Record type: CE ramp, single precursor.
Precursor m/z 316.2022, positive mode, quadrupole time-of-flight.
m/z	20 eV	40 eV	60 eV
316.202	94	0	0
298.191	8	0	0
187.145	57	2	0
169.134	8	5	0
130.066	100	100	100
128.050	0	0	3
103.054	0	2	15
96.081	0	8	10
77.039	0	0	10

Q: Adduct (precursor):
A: [M+H]+
Q: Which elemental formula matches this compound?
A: C18H25N3O2
Q: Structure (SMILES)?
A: CN(C)C(=O)CC1(O)CCCN(Cc2cccc3[nH]ccc23)C1
